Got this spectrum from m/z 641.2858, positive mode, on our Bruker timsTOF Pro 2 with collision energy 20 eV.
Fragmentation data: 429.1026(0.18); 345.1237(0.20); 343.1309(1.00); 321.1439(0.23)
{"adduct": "[2M+H]+", "neutral_mass": "320.1404", "formula": "C16H21ClN4O", "rdbe": "8"}
